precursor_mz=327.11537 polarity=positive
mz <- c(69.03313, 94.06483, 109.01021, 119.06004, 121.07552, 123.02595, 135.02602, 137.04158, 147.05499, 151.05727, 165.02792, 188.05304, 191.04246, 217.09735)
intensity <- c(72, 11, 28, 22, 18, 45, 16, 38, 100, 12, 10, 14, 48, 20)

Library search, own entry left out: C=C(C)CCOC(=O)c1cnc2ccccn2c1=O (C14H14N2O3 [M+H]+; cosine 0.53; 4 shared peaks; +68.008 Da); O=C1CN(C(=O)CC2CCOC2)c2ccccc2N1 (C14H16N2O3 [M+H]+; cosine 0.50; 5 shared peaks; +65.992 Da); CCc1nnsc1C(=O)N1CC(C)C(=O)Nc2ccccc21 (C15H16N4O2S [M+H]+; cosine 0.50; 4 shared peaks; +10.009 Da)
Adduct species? [M+H]+
Candidate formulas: C15H16F2N2O4 (+0.9 ppm), C18H18N2O2S (-2.5 ppm), C10H20ClFN6OS (-3.4 ppm), C12H23ClN2O4S (+4.3 ppm), C18H15FN2O3 (+4.4 ppm); 35 CHNOPSFCl formulas within 5 ppm
Identify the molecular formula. C18H18N2O2S
Annotated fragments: 217.09735 C12H13N2O2+, 147.05499 C8H7N2O+, 137.04158 C8H9S+, 123.02595 C7H7S+, 121.07552 C7H9N2+, 119.06004 C7H7N2+, 109.01021 C6H5S+, 69.03313 C4H5O+
What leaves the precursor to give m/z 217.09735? C6H6S
Connectivity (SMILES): O=C1CN(C(=O)CCCSc2ccccc2)c2ccccc2N1
Which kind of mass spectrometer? Orbitrap ID-X
Collision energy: NCE 60%
